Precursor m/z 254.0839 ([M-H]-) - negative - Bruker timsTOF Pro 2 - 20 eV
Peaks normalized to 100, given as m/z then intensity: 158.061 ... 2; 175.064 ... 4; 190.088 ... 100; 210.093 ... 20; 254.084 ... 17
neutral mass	255.0907
precursor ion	C12H13FNO4-
fragments	210.093 C11H13FNO2-, 190.088 C11H12NO2-, 175.064 C10H9NO2-
formula	C12H14FNO4
groups	carboxylic acid; amide; methoxy; benzene ring; aryl fluoride
smiles	CCC(OC)C(=O)Nc1ccc(C(=O)O)cc1F
name	3-fluoro-4-(2-methoxybutanamido)benzoic acid
